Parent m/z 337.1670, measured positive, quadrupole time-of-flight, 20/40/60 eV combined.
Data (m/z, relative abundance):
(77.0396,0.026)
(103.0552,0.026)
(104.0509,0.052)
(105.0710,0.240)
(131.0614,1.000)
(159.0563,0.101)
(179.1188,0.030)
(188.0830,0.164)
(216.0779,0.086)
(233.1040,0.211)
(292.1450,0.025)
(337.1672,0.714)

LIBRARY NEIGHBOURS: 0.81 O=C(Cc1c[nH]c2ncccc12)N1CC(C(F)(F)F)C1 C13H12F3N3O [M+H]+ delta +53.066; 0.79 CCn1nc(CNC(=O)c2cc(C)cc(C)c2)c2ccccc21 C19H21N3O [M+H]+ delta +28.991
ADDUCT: [M+H]+
NEUTRAL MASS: 336.1586
CANDIDATE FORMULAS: C13H26Cl2N6 (+0.4 ppm), C14H23F3N4S (+0.5 ppm), C16H29FO2S2 (+1.3 ppm), C19H20N4O2 (+3.3 ppm), C13H25ClN4O4 (+9.8 ppm); 41 CHNOPSFCl formulas within 10 ppm
FORMULA: C19H20N4O2
FRAGMENTS: 233.1040 C11H13N4O2+, 131.0614 C8H7N2+, 105.0710 C8H9+
DIAGNOSTIC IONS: 77.0396 = phenyl
GROUPS: amide, benzene ring, pyridine
SMILES: c12cccnc1[nH]cc2CC(=O)N(CC(N)=O)C(C)c1ccccc1
